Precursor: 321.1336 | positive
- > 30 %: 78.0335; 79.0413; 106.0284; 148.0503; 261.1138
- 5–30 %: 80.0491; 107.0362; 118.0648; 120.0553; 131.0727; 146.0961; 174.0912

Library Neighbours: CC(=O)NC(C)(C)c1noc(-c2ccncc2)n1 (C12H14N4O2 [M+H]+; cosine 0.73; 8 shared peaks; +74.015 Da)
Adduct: [M+H]+
Formula: C18H16N4O2
Fragments: 261.1138 C16H13N4+; 174.0912 C11H12NO+; 148.0503 C7H6N3O+; 79.0413 C5H5N+; 78.0335 C5H4N+
Smiles: c1c(C)cccc1N1CC(c2noc(-c3ccncc3)n2)CC1=O
Instrument: Orbitrap ID-X
Collision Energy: NCE 60
